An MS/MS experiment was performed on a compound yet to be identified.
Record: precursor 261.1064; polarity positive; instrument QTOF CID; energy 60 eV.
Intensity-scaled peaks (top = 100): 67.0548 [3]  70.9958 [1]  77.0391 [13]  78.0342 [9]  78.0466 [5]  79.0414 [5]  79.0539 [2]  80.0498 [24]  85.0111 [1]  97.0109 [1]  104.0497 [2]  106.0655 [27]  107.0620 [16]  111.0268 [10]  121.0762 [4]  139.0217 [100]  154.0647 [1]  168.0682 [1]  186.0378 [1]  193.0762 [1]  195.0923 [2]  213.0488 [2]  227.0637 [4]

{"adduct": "[M+H]+", "precursor_ion": "C14H17N2OS+", "fragments": "139.0217 C7H7OS+, 111.0268 C6H7S+, 107.0620 C6H7N2+, 106.0655 C7H8N+, 80.0498 C5H6N+, 79.0414 C5H5N+, 78.0342 C5H4N+, 77.0391 C6H5+", "formula": "C14H16N2OS", "smiles": "Cc1cc(C(=O)NC(C)c2cccnc2)sc1C", "name": "4,5-dimethyl-N-[1-(pyridin-3-yl)ethyl]thiophene-2-carboxamide"}
